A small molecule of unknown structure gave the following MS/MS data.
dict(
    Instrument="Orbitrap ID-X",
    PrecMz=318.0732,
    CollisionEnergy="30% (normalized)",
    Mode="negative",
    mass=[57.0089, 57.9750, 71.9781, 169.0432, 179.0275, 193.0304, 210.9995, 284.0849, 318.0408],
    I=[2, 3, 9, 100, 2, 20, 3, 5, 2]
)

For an [M-H]- ion, the uncharged species has mass 318.0732 + 1.0073 = 319.0805 Da.
33 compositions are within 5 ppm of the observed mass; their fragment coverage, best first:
C15H17N3OS2 -2.6 ppm, 100%
C9H16F3N3O4S -2.8 ppm, 99%
C12H15F2N3O3S +0.8 ppm, 94%
Equal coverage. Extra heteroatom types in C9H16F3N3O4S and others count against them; C15H17N3OS2 stands (-2.6 ppm, RDBE 9).
So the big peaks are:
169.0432 C7H9N2OS-, loss of C8H7NS
71.9781 CN2S-, loss of C14H16NOS
57.9750 CNS-, loss of C14H16N2OS
Candidate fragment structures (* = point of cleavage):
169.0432 *NNC(=O)c1csc(CC)c1
Record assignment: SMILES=CCc1cc(C(=O)NNC(=S)NCc2ccccc2)cs1; formula=C15H17N3OS2
